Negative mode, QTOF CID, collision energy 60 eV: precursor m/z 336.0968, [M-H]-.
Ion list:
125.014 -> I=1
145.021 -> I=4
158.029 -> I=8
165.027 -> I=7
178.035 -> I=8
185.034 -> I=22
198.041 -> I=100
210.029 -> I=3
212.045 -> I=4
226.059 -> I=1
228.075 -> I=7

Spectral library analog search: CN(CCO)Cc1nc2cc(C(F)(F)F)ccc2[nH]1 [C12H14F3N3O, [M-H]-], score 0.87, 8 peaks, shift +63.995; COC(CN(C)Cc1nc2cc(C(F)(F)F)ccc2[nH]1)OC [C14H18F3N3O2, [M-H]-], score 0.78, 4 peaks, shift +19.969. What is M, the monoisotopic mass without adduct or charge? 337.1038. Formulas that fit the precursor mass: C8H16ClF4N7O (-0.1 ppm), C16H14F3N3O2 (+0.8 ppm), C10H19ClF3N3O4 (+7.3 ppm), C11H20F4NO4P (-7.5 ppm); 73 CHNOPSFCl formulas within 10 ppm. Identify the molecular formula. C16H14F3N3O2. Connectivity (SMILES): CN(Cc1nc2cc(C(F)(F)F)ccc2[nH]1)C(=O)Cc1ccoc1.
